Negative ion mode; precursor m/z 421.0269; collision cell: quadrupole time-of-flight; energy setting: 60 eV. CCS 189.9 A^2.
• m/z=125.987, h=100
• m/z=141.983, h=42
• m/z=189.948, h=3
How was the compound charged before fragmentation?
[M-H]-
Candidate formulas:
C18H15ClN2O6S (+0.6 ppm), C9H15Cl2F2N8O3P (-1.9 ppm), C14H16ClF5N2OS2 (+6.9 ppm); 327 CHNOPSFCl formulas within 10 ppm
Neutral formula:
C18H15ClN2O6S
What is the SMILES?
COc1ccc(NS(=O)(=O)c2ccc(OCC(=O)O)c(Cl)c2)c2ncccc12
